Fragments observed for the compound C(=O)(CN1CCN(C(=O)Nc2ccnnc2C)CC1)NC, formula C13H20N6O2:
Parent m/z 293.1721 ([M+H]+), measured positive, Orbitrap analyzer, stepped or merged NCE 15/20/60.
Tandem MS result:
strong (>30%): 99.091 136.050 158.129
medium (5-30%): 56.049 70.065
weak (<5%): 81.044 108.055 125.071
